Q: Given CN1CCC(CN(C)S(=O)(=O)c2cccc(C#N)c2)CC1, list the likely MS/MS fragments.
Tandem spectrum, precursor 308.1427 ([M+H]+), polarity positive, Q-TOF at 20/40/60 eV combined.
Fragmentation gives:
Tall, >30%: 112.1124 [C7H14N+]	308.1434 [C15H22N3O2S+]
Medium, 5-30%: 70.0651 [C4H8N+]	82.0652 [C5H8N+]	83.0727 [C5H9N+]	84.0806 [C5H10N+]	98.0967 [C6H12N+]	110.0967 [C7H12N+]
Short, <5%: 96.0811 [C6H10N+]
